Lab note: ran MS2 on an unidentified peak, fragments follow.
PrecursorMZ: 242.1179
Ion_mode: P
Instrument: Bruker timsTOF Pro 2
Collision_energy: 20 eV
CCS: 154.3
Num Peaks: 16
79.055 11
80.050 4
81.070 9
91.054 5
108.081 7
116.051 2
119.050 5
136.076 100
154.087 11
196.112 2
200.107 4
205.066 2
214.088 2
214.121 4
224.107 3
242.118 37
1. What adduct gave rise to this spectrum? [M+H-H2O]+
2. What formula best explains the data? C15H17NO3
3. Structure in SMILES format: OCc1ccc(OCc2noc3c2CCCC3)cc1
